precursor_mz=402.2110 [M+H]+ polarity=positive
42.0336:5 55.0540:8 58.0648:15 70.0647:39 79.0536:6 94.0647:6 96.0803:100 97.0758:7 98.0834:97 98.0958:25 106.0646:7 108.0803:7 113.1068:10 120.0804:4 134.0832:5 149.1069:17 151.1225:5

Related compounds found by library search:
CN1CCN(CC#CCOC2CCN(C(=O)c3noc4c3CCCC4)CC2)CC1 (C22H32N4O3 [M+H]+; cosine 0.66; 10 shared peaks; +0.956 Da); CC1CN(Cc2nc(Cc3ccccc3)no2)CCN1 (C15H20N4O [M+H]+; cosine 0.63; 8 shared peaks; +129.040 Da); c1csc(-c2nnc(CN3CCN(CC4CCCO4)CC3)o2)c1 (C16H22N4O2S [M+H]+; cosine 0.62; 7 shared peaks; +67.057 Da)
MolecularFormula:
C18H26F3N5O2
Elemental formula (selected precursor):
C18H27F3N5O2+
Major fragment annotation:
149.1069 C9H13N2+, 98.0958 C6H12N+, 98.0834 C5H10N2+, 96.0803 C6H10N+, 70.0647 C4H8N+
Annotation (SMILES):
CN1CCN(CC#CCOC2CCN(Cc3nnc(C(F)(F)F)o3)CC2)CC1
Which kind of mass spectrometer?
Orbitrap ID-X
Which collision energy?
NCE 60
